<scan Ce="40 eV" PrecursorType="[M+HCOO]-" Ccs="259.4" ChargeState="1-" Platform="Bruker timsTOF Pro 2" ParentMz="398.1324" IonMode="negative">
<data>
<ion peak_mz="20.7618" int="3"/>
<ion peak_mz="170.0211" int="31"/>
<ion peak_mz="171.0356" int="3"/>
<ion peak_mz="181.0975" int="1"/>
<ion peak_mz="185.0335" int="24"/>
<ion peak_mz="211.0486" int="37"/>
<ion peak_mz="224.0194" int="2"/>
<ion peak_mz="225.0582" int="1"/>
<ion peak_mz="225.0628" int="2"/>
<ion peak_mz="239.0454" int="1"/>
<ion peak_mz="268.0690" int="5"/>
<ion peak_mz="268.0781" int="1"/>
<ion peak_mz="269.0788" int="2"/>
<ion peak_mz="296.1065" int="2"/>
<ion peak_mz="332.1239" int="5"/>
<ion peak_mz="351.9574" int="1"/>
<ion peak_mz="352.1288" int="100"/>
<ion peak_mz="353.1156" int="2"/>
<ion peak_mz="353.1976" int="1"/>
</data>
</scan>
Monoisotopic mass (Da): 353.1351
Fragment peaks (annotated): 352.1288 C17H17F3N3O2-, 268.0690 C15H8F2N3-, 211.0486 C10H6F3N2-, 185.0335 C8H4F3N2-, 171.0356 C10H4FN2-
Fragment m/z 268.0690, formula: C15H8F2N3-
Losses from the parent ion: CH2O2 (formic acid from the adduct) to 352.1288
Provide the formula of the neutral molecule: C17H18F3N3O2
Double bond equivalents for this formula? 9
Annotated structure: N#Cc1ccc(NC2CCN(C3CCOCC3)C2=O)cc1C(F)(F)F
